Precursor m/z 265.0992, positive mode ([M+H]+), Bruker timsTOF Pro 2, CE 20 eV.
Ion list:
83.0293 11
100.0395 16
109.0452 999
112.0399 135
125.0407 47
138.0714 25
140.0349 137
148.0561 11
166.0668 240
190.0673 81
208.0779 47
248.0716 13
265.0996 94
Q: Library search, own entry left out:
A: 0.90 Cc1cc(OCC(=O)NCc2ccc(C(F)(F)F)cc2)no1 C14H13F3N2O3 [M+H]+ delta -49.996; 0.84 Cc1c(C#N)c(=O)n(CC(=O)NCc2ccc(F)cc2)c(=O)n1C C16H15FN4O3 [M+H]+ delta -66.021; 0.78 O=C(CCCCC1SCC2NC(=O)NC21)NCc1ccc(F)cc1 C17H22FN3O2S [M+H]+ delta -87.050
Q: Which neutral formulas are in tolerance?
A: C13H13FN2O3 (+3.4 ppm), C9H17F4O2P (+6.4 ppm), C16H12N2O2 (+7.7 ppm); 24 CHNOPSFCl formulas within 10 ppm
Q: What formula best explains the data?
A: C13H13FN2O3
Q: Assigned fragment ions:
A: 166.0668 C9H9FNO+, 140.0349 C6H6NO3+, 112.0399 C5H6NO2+, 109.0452 C7H6F+
Q: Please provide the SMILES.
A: Cc1cc(OCC(=O)NCc2ccccc2F)no1
